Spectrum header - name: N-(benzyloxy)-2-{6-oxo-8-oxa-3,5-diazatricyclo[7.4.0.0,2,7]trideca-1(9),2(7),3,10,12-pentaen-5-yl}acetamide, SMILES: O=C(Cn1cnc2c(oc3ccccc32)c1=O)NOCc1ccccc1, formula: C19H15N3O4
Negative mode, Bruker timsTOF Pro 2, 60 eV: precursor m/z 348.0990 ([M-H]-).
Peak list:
185.035 100 C10H5N2O2-
118.030 11
142.029 10
65.999 5 C3NO-
157.041 3 C9H5N2O-
